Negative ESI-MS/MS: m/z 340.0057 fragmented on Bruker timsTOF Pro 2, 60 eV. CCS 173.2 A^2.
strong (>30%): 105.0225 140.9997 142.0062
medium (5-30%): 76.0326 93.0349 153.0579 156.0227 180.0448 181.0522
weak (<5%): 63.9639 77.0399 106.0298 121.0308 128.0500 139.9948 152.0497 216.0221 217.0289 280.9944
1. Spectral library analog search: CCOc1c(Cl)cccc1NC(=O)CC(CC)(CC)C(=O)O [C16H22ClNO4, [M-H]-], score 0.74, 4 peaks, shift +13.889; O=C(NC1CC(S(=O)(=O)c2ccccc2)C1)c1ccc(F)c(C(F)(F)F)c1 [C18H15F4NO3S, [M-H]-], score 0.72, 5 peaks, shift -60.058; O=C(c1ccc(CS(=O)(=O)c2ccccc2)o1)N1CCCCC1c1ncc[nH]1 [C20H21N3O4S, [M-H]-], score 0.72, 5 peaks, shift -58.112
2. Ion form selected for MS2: [M-H]-
3. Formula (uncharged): C14H12ClNO5S
4. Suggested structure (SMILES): COc1ccc(Cl)c(NS(=O)(=O)c2ccc(C(=O)O)cc2)c1
5. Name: 4-[(2-chloro-5-methoxyphenyl)sulfamoyl]benzoic acid
